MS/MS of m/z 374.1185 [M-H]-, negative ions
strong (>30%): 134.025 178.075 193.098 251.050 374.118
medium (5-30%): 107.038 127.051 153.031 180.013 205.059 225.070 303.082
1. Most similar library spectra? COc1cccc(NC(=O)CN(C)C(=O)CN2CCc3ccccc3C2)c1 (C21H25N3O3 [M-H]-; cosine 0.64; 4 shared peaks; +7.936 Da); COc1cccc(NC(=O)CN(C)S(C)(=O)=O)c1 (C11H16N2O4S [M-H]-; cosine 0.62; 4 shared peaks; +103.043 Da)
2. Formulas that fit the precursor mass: C18H21N3O4S (+1.3 ppm), C17H23ClFNO5 (+2.4 ppm), C15H25ClF3NO2S (+3.0 ppm), C12H26ClN3O6S (+7.2 ppm); 101 CHNOPSFCl formulas within 10 ppm
3. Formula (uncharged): C18H21N3O4S
4. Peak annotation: 251.050 C11H11N2O3S-; 193.098 C10H13N2O2-; 180.013 C8H6NO2S-; 178.075 C9H10N2O2-; 134.025 C7H4NO2-
5. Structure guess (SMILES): COc1ccc(NC(=O)CN(C)C(=O)CNC(=O)c2ccc(C)s2)cc1
6. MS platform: Bruker timsTOF Pro 2
7. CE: stepped 20/40/60 eV
8. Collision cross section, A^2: 194.1
